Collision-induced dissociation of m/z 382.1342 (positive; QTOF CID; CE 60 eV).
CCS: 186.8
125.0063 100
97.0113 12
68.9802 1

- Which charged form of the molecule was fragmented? [M+H]+
- Top-ranked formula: C19H19N5O2S
- Assigned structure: Cc1csc(C(=O)N2CC3CCCC3(c3nc(-c4cnccn4)no3)C2)c1
